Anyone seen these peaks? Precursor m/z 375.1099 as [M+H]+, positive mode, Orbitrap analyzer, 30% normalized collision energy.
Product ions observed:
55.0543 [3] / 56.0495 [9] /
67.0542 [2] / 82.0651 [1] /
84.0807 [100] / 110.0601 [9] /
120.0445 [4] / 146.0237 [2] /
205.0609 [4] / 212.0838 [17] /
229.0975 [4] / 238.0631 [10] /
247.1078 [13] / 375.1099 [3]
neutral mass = 374.1033
precursor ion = C19H20ClN2O4+
fragments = 247.1078 C13H15N2O3+, 238.0631 C12H13ClNO2+, 229.0975 C13H13N2O2+, 212.0838 C11H15ClNO+, 205.0609 C10H9N2O3+, 110.0601 C6H8NO+, 84.0807 C5H10N+, 56.0495 C3H6N+
diagnostic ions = 84.0807 = tetrahydropyridinium (piperidine type)
formula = C19H19ClN2O4
rdbe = 11
groups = carboxylic acid; urea; benzene ring; piperidine; aryl chloride
smiles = O=C(O)c1cccc(NC(=O)N2CCC(Oc3ccccc3Cl)CC2)c1
